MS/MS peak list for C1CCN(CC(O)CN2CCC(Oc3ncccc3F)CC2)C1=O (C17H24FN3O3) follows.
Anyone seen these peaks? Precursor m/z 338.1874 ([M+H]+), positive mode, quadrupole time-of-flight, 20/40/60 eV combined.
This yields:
#Mass	Abund
70.0658	57
86.0606	35
98.0605	399
98.0970	54
122.0968	20
124.0761	31
140.0710	24
140.1075	39
142.0869	932
225.1608	1000
338.1878	247
Ion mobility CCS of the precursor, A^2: 180.8
